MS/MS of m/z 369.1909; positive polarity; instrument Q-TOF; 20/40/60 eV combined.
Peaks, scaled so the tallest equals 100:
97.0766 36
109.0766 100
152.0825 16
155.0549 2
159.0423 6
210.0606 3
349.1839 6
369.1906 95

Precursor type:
[M+H]+
Q: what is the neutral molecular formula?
C18H23F3N4O
Functional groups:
urea, benzene ring, pyrazole, trifluoromethyl
Molecular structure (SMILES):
Cc1c(CNC(=O)NC(c2ccc(C(F)(F)F)cc2)C(C)C)cnn1C
So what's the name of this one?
3-[(1,5-dimethyl-1H-pyrazol-4-yl)methyl]-1-{2-methyl-1-[4-(trifluoromethyl)phenyl]propyl}urea
